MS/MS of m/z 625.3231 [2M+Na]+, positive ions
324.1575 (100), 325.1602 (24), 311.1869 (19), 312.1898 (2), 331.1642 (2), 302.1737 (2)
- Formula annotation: C18H23NO3
- MS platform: Bruker timsTOF Pro 2
- CE: stepped 20/40/60 eV
- Collision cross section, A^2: 238.0
